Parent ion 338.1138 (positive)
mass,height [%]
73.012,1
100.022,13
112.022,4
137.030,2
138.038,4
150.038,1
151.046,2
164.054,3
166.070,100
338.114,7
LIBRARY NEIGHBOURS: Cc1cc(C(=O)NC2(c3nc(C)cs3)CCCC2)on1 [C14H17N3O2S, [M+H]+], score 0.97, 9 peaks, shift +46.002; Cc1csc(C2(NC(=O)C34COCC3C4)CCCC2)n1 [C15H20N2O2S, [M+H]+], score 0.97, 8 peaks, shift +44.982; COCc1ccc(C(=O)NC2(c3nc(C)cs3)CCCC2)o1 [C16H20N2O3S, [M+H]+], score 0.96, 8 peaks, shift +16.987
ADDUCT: [M+H]+
FORMULA: C16H17F2N3OS
SMILES: Cc1csc(C2(NC(=O)c3ccc(C(F)F)nc3)CCCC2)n1
INSTRUMENT: Bruker timsTOF Pro 2
COLLISION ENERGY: 20/40/60 eV combined
CCS: 179.3
